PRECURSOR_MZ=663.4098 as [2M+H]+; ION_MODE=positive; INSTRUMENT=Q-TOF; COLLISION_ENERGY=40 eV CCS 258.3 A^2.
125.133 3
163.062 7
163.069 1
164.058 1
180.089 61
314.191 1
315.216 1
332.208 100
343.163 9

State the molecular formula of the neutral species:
C17H25N5O2
Annotate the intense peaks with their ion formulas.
332.208 C17H26N5O2+, 180.089 C7H10N5O+, 163.062 C7H7N4O+
Structural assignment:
CC(C)C1CCC(C(=O)NCCc2nnc3c(=O)[nH]ccn23)CC1
Compound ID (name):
(1r,4r)-N-(2-{8-oxo-7H,8H-[1,2,4]triazolo[4,3-a]pyrazin-3-yl}ethyl)-4-(propan-2-yl)cyclohexane-1-carboxamide
